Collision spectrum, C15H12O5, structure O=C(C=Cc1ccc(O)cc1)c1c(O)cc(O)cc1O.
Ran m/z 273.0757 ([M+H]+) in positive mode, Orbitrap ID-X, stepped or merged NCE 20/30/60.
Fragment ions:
273.076(999) <C15H13O5+>,153.018(724) <C7H5O4+>,147.044(458) <C9H7O2+>,119.049(241) <C8H7O+>,91.054(165) <C7H7+>,67.017(53),69.033(40),95.049(36) <C6H7O+>,68.997(35),123.044(29),107.049(23),97.028(22) <C5H5O2+>
